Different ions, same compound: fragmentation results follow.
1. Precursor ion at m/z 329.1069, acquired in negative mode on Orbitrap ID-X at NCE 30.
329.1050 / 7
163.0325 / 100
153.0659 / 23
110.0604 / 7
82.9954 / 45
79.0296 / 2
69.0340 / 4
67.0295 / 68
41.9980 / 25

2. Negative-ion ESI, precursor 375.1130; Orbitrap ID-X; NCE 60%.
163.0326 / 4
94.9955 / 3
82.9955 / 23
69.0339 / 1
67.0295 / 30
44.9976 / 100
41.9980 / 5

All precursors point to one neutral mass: 330.1142 from 329.1069 as [M-H]-; 330.1148 from 375.1130 as [M+HCOO]-.
formula: C16H18N4O2S
fragments: from the [M-H]- precursor, 163.0325 C8H7N2S-, 153.0659 C7H9N2O2-, 82.9954 C4H3S-, 67.0295 C3H3N2-, 41.9980 CNO-
smiles: Cc1noc(C)c1CC(=O)NCC(c1cccs1)n1cccn1
